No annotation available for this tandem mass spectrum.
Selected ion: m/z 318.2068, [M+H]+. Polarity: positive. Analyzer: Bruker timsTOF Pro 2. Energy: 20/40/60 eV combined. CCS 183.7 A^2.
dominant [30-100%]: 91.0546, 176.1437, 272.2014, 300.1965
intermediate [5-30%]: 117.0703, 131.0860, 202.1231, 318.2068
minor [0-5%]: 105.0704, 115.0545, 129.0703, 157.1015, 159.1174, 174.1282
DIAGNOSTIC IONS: 91.0546 = benzyl/tropylium
FORMULA: C19H27NO3
SMILES: CC(C)(CCC(=O)O)C(=O)N1CCC(Cc2ccccc2)CC1
